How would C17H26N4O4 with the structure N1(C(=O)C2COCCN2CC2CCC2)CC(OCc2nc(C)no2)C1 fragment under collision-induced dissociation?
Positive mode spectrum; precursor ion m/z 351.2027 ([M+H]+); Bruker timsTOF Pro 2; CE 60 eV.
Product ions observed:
154.1228 ... 33.7,
100.0758 ... 2.2,
86.0599 ... 100.0,
69.0698 ... 9.7,
68.0495 ... 2.8
